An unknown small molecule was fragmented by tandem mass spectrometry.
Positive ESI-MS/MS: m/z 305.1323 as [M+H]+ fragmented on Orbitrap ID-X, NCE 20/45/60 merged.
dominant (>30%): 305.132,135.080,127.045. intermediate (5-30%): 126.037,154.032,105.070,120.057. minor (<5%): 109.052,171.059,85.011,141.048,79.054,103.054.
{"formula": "C16H20N2O2S", "smiles": "COc1ccc(CCNC(=O)Cc2sc(C)nc2C)cc1"}
